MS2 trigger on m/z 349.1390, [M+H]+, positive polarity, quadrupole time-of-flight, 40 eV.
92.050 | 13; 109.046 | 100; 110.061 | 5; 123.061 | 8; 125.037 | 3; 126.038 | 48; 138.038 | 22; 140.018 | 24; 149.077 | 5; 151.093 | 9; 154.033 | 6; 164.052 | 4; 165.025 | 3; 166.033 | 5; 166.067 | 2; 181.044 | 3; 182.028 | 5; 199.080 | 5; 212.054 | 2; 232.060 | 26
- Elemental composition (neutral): C18H21FN2O2S
- Do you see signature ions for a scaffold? 109.046 = fluorobenzyl
- Structure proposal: Cc1ccc(S(=O)CC(=O)NC(c2ccc(F)cc2)C(C)C)nc1
